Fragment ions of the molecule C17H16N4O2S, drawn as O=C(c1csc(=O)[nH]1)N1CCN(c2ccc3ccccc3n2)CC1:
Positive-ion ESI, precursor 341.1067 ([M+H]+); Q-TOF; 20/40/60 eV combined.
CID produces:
# mass	Rel. Int.	ion
341.108	1000	C17H17N4O2S+
171.092	825	C11H11N2+
214.134	542	C13H16N3+
128.050	232	C9H6N+
145.077	105	C9H9N2+
127.981	65	C4H2NO2S+
197.108	55	C13H13N2+
144.080	47
Collision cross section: 179.2
